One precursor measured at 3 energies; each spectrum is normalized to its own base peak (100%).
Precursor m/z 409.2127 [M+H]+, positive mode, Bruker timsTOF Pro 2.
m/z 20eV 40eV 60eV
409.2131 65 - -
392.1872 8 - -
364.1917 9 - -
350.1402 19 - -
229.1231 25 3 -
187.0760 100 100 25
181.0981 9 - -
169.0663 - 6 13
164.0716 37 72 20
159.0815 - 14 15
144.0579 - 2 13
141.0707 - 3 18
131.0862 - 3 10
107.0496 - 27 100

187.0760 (C12H11O2+) is most intense at low collision energy but is overtaken by 107.0496 (C7H7O+) at high collision energy.
1. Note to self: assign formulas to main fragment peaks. 350.1402 C21H20NO4+; 229.1231 C15H17O2+; 187.0760 C12H11O2+; 169.0663 C12H9O+; 164.0716 C9H10NO2+; 159.0815 C11H11O+; 144.0579 C10H8O+; 141.0707 C11H9+
2. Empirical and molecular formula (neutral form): C24H28N2O4
3. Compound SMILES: CC(C)c1ccc2c(c1)C1(CCO2)CC1C(=O)NCc1cccc(OCC(N)=O)c1
